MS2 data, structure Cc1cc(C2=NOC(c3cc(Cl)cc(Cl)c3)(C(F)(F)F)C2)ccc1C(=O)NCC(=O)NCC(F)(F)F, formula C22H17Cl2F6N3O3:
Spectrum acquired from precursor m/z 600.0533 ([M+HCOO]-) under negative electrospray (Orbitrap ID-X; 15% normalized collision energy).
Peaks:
* 534.040 60
* 554.046 999
